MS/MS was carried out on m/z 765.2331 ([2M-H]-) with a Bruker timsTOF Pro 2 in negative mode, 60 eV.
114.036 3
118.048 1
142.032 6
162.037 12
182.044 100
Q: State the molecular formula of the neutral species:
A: C16H16F3N5O3
Q: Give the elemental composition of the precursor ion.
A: C32H31F6N10O6-
Q: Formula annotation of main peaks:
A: 182.044 C6H7F3NO2-; 162.037 C6H6F2NO2-
Q: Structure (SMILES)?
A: O=C(O)C1CN(C(=O)NCc2ncnn2-c2ccccc2)CC1C(F)(F)F
